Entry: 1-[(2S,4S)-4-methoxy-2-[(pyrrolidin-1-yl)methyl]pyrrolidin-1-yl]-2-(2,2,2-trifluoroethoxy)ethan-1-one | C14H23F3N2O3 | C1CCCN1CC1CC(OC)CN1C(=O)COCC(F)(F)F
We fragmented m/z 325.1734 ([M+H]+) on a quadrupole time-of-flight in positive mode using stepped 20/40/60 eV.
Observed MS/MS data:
82.0654; 14 C5H8N+ | 94.0657; 7 | 113.0215; 18 C3H4F3O+ | 114.0919; 8 C6H12NO+ | 126.0920; 4 C7H12NO+ | 194.0794; 7 C8H11F3NO+ | 254.1002; 65 C10H15F3NO3+ | 325.1738; 100 C14H24F3N2O3+
Collision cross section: 167.2
